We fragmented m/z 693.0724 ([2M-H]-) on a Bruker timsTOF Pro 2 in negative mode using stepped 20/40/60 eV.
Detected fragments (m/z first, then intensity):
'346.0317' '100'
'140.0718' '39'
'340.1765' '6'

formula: C14H15ClFNO4S
fragments: 140.0718 C7H10NO2-
smiles: O=C(O)C1CC2CCC1N2S(=O)(=O)Cc1c(F)cccc1Cl
name: 7-[(2-chloro-6-fluorophenyl)methanesulfonyl]-7-azabicyclo[2.2.1]heptane-2-carboxylic acid
